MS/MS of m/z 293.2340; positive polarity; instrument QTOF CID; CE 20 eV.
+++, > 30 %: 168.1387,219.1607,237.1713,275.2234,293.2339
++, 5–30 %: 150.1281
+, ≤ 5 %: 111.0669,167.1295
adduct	[M+H]+
neutral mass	292.2263
precursor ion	C16H29N4O+
formula	C16H28N4O
smiles	CC(C)(C)n1ncnc1CN1CCC2(O)CCCCC2C1
